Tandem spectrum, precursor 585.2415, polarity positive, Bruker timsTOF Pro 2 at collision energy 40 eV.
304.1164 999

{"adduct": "[2M+Na]+", "formula": "C14H19NO5", "precursor_ion": "C28H38N2NaO10+"}
